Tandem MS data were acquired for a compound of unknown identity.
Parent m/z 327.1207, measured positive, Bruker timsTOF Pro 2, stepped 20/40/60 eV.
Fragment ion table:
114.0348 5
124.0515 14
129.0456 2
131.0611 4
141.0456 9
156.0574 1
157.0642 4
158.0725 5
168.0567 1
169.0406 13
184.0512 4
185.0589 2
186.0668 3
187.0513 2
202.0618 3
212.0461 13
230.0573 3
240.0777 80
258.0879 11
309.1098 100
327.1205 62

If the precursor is [M+H]+, then M = 327.1207 - 1.0073 = 326.1134 Da.
Against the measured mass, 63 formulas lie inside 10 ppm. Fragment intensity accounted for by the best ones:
C15H14N6O3 +2.1 ppm, 100%
C15H22N2O2S2 +3.5 ppm, 87%
C10H15ClN10O +4.7 ppm, 93%
C15H14N6O3 (+2.1 ppm, RDBE 12) gives the best fit to the product ions.
How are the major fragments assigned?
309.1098 C15H13N6O2+, loss of water (H2O)
258.0879 C13H12N3O3+, loss of C2H3N3
240.0777 C13H10N3O2+, loss of C2H5N3O
212.0461 C11H6N3O2+, loss of C4H9N3O
169.0406 C10H5N2O+, loss of C5H10N4O2
141.0456 C9H5N2+, loss of C6H10N4O3
124.0515 C5H6N3O+, loss of C10H9N3O2
Structural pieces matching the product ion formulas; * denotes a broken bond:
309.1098 *C(=O)c1ccn(-c2cccc(NC(=O)CCn3cncn3)c2)n1
258.0879 *CCC(=O)Nc1cccc(-n2ccc(C(=O)O)n2)c1
240.0777 *CCC(=O)Nc1cccc(-n2ccc(C(*)=O)n2)c1
212.0461 *C(=O)Nc1cccc(-n2ccc(C(*)=O)n2)c1
Answer: C15H14N6O3, O=C(CCn1cncn1)Nc1cccc(-n2ccc(C(=O)O)n2)c1
